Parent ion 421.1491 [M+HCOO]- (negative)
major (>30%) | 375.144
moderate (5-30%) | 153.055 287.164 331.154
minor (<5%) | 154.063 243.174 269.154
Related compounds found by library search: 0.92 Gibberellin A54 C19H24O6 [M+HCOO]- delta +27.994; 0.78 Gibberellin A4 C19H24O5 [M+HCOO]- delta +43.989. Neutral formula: C20H24O7. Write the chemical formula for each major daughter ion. 375.144 C20H23O7-; 331.154 C19H23O5-; 287.164 C18H23O3-; 269.154 C18H21O2-; 153.055 C8H9O3-. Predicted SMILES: CC(=CC=CC1(C)OC(=O)C23CC=C(C(=O)O)CCC2(O)C1CC3)C(=O)O. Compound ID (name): Demethoxydeacetoxypseudolaric acid b. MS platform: Orbitrap ID-X. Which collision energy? NCE 15%.
